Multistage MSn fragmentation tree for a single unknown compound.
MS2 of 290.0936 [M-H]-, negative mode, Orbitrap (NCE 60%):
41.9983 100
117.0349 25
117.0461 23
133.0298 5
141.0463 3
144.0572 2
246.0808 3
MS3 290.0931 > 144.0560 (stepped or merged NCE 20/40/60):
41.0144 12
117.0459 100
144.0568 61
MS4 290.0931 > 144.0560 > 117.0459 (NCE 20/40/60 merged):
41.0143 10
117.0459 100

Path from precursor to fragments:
C17H12N3O2- -(C9H6O2)-> C8H6N3- -(CHN)-> C7H5N2-
{"formula": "C17H13N3O2", "smiles": "O=C(NCc1nc2ccccc2[nH]1)c1coc2ccccc12"}
